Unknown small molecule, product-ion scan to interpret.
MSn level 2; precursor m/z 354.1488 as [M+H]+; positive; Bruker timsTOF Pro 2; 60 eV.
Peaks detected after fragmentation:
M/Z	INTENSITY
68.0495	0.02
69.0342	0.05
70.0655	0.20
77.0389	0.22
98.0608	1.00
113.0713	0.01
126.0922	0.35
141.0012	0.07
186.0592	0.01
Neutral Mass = 353.1409
Precursor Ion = C16H24N3O4S+
Fragments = 126.0922 C7H12NO+, 98.0608 C5H8NO+, 77.0389 C6H5+
Diagnostic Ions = 77.0389 = phenyl; 70.0655 = pyrrolinium (proline/pyrrolidine immonium)
Formula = C16H23N3O4S
Rdbe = 7
Groups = lactam; urea; benzene ring
Smiles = O=C(NCCCN1CCCC1=O)NCCS(=O)(=O)c1ccccc1
